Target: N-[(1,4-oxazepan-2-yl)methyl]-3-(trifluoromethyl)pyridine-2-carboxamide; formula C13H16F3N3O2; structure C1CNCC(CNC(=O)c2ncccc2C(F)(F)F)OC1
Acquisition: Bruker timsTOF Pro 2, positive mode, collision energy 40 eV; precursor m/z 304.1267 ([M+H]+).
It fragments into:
+++ [over 30%]: m/z 114.0922 [C6H12NO+]; 146.0222 [C6H3F3N+]; 174.0170 [C7H3F3NO+]; 70.0655 [C4H8N+]
++ [5 to 30%]: m/z 96.0816 [C6H10N+]; 94.0658; 203.0431 [C8H6F3N2O+]; 84.0813 [C5H10N+]
+ [up to 5%]: m/z 173.0330 [C7H4F3N2+]; 68.0501 [C4H6N+]; 231.0737 [C10H10F3N2O+]; 148.0380 [C6H5F3N+]; 191.0431 [C7H6F3N2O+]
Ion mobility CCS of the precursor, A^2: 161.0
